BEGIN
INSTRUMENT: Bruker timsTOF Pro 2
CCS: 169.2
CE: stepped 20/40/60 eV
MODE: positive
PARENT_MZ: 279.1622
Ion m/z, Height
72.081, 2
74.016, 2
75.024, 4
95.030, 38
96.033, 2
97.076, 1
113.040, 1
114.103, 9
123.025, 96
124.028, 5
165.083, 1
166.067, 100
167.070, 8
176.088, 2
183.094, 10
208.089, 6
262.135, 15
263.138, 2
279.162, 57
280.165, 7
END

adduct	[M+H]+
neutral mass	278.1543
precursor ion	C14H20FN4O+
fragments	166.067 C9H9FNO+; 123.025 C7H4FO+; 95.030 C6H4F+
formula	C14H19FN4O
rdbe	7
groups	amide, guanidine, benzene ring, aryl fluoride
smiles	C=C(C)CNC(N)=NCCNC(=O)c1ccc(F)cc1
